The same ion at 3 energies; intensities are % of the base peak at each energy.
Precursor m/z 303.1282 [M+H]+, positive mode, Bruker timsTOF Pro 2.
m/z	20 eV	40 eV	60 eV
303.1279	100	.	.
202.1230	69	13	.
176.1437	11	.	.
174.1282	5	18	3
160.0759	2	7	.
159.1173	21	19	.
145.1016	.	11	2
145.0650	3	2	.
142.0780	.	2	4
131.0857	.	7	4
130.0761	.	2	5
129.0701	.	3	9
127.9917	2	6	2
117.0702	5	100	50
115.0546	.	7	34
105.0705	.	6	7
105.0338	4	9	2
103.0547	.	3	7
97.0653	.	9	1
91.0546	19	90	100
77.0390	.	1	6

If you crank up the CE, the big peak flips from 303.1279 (C15H19N4OS+) to 91.0546 (C7H7+).
fragments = 202.1230 C13H16NO+, 176.1437 C12H18N+, 174.1282 C12H16N+, 159.1173 C12H15+, 145.1016 C11H13+, 117.0702 C9H9+, 115.0546 C9H7+, 91.0546 C7H7+
formula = C15H18N4OS
smiles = c1cccc(C2CC(C)(C)CN2C(=O)Nc2cnns2)c1
